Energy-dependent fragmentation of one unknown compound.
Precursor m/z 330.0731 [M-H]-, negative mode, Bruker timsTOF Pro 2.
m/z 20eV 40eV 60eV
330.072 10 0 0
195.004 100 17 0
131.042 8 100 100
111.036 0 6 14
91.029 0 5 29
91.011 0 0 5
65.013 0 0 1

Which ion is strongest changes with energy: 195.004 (C5H5F2N2O2S-) at the low end, 131.042 (C5H5F2N2-) at the high end.
Fragments	195.004 C5H5F2N2O2S-, 131.042 C5H5F2N2-, 111.036 C5H4FN2-, 91.029 C5H3N2-
Formula	C13H15F2N3O3S
Smiles	CCc1ccc(O)c(NS(=O)(=O)c2cnn(CC(F)F)c2)c1
